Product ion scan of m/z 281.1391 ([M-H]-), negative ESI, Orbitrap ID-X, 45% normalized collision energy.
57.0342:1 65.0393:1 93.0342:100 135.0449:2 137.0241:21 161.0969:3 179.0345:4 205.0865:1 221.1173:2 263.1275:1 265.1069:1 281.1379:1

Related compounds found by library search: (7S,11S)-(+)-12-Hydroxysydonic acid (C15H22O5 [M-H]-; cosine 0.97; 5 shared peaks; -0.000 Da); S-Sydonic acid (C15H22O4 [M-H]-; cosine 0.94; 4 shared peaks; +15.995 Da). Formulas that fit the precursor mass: C15H22O5 (-1.2 ppm), C16H23FOS (+3.6 ppm), C8H22N6O3S (-3.7 ppm); 10 CHNOPSFCl formulas within 5 ppm. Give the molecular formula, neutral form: C15H22O5. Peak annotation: 179.0345 C9H7O4-; 137.0241 C7H5O3-; 93.0342 C6H5O-. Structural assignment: CC(C)(O)CCCC(C)(O)c1ccc(C(=O)O)cc1O. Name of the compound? Hydroxysydonic acid. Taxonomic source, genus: Aspergillus.
